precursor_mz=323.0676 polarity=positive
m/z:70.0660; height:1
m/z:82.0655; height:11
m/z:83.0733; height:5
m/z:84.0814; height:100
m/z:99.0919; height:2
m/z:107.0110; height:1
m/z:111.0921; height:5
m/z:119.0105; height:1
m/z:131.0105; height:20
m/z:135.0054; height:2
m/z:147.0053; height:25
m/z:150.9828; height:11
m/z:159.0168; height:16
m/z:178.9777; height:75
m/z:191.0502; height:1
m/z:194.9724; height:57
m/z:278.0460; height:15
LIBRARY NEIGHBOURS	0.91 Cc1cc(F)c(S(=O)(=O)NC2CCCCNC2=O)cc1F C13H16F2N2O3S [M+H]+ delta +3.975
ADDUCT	[M+H]+
FORMULA	C12H13F3N2O3S
FRAGMENTS	278.0460 C11H11F3NO2S+; 194.9724 C6H2F3O2S+; 178.9777 C6H2F3OS+; 150.9828 C5H2F3S+; 131.0105 C6H2F3+; 84.0814 C5H10N+; 83.0733 C5H9N+; 82.0655 C5H8N+
NEUTRAL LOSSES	CH3NO (formamide (or NH3 + CO)) to 278.0460
SMILES	O=C1NCCCCC1NS(=O)(=O)c1ccc(F)c(F)c1F
NAME	2,3,4-trifluoro-N-(2-oxoazepan-3-yl)benzene-1-sulfonamide
INSTRUMENT	Bruker timsTOF Pro 2
COLLISION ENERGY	40 eV
CCS	163.5
